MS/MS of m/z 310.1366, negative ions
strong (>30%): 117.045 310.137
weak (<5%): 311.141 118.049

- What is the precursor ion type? [M-H]-
- Give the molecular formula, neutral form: C18H18FN3O
- Which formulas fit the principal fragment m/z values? 117.045 C7H5N2-
- Contained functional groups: amide; benzene ring; pyrazole; aryl fluoride
- What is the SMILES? Cc1ccc(F)cc1NC(=O)C(C)Cn1ncc2ccccc21
- Which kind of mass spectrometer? Bruker timsTOF Pro 2
- Energy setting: 20/40/60 eV combined
- CCS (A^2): 173.3
